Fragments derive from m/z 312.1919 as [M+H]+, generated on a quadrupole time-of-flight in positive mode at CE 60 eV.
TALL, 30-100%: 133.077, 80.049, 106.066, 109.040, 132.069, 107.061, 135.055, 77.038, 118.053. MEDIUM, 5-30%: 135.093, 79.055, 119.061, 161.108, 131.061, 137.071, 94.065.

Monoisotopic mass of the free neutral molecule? 311.1845. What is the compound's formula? C15H25N3O4. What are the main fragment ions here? 133.077 C8H9N2+, 106.066 C7H8N+, 80.049 C5H6N+. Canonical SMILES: C(O)C(O)CN(C)C(=O)c1cn(CC)nc1C1CCOCC1.
